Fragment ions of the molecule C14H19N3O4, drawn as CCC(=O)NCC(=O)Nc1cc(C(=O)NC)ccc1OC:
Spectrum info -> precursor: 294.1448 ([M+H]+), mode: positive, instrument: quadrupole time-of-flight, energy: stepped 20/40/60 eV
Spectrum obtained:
86.061	4	C4H8NO+
92.050	13	C6H6N+
109.053	31
114.055	4	C5H8NO2+
122.060	5	C7H8NO+
124.076	70	C7H10NO+
136.040	6
150.056	11	C8H8NO2+
162.056	4	C9H8NO2+
166.075	4	C8H10N2O2+
175.051	3	C9H7N2O2+
176.035	5	C9H6NO3+
181.098	100	C9H13N2O2+
207.078	12	C10H11N2O3+
238.119	13	C11H16N3O3+
263.103	84	C13H15N2O4+
